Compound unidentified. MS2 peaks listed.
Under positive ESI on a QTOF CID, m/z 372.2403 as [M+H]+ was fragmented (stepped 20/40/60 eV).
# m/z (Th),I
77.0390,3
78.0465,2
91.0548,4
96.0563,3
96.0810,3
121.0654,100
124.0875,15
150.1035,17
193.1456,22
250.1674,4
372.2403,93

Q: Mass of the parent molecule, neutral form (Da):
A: 371.2321
Q: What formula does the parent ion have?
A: C20H30N5O2+
Q: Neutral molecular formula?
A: C20H29N5O2
Q: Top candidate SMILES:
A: c1(OC)ccc(CN(C)C(=O)CN2CCCC(c3nncn3CC)C2)cc1
Q: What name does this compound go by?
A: 2-[3-(4-ethyl-4H-1,2,4-triazol-3-yl)piperidin-1-yl]-N-[(4-methoxyphenyl)methyl]-N-methylacetamide
